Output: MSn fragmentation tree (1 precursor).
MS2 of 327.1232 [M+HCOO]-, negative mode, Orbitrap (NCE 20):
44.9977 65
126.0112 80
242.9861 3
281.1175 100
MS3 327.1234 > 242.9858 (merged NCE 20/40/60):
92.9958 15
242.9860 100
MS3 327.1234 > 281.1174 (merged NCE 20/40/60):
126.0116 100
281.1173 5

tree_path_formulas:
C14H20ClN4O3- -(CH2O2)-> C13H18ClN4O-
1. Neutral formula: C13H19ClN4O
2. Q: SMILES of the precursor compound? c1cc(Cl)ccc1NC(=O)NCCN1CCNCC1
3. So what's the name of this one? 3-(4-Chlorophenyl)-1-[2-(piperazin-1-yl)ethyl]urea
